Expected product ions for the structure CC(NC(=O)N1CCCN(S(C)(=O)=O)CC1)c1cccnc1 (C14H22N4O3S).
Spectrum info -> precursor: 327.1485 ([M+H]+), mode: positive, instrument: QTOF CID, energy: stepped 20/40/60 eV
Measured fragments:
79.042 (8%) = C5H5N+
101.108 (19%) = C5H13N2+
106.063 (50%) = C7H8N+
107.071 (9%)
134.048 (7%) = C7H6N2O+
149.071 (67%) = C8H9N2O+
179.085 (51%)
327.149 (100%) = C14H23N4O3S+
CCS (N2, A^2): 167.3
